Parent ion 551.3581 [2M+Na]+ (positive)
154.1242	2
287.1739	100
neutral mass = 264.1838
formula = C15H24N2O2
smiles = CCC1CCCN(C(=O)c2cc(C(C)C)on2)CC1
name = 4-ethyl-1-[5-(propan-2-yl)-1,2-oxazole-3-carbonyl]azepane
instrument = Bruker timsTOF Pro 2
collision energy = 40 eV
ccs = 252.3
